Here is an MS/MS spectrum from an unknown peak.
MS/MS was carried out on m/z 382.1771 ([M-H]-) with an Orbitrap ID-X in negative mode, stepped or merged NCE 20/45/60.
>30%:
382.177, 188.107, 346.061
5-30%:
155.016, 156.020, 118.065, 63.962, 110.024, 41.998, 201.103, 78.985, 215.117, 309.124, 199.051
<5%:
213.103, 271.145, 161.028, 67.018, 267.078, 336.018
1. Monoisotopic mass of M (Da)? 383.1845
2. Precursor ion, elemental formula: C21H24N3O4-
3. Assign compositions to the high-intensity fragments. 309.124 C18H17N2O3-, 271.145 C16H19N2O2-, 213.103 C13H13N2O-, 201.103 C12H13N2O-, 188.107 C12H14NO-, 118.065 C8H8N-, 110.024 C5H4NO2-, 41.998 CNO-
4. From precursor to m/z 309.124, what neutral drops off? C3H7NO
5. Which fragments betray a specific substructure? 41.998 = cyanate
6. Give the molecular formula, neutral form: C21H25N3O4
7. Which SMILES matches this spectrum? N1(C(=O)c2ccco2)Cc2cc(NC(=O)CCC)ccc2CC1C(=O)N(C)C
8. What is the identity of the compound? 7-BUTANAMIDO-2-(FURAN-2-CARBONYL)-N,N-DIMETHYL-1,2,3,4-TETRAHYDROISOQUINOLINE-3-CARBOXAMIDE
